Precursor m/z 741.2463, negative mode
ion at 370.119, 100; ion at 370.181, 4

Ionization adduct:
[2M-H]-
Formula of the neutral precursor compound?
C22H17N3O3
Any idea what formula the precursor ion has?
C44H33N6O6-
Ring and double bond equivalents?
16
Instrument:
Bruker timsTOF Pro 2
CE:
20 eV
Collision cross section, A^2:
278.5
